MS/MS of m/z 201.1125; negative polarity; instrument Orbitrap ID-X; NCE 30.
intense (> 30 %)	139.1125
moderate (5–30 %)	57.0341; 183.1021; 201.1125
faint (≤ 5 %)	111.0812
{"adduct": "[M-H]-", "formula": "C10H18O4", "precursor_ion": "C10H17O4-", "fragments": "183.1021 C10H15O3-, 139.1125 C9H15O-, 111.0812 C7H11O-, 57.0341 C3H5O-", "class": "Fatty acids and conjugates", "groups": "carboxylic acid; long alkyl chain", "smiles": "O=C(O)CCCCCCCCC(=O)O", "name": "sebacic acid"}
